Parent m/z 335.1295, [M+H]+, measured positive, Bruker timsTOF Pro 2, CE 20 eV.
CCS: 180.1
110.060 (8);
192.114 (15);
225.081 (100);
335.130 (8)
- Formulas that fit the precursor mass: C11H25ClFN2O4P (-0.7 ppm), C14H18N6O2S (+3.1 ppm), C13H25F3O2S2 (-7.7 ppm), C22H19FS (+9.2 ppm); 74 CHNOPSFCl formulas within 10 ppm
- Proposed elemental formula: C14H18N6O2S
- Inferred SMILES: O=C(CN1CCCC1c1noc(C2CC2)n1)Nc1nnc(C)s1
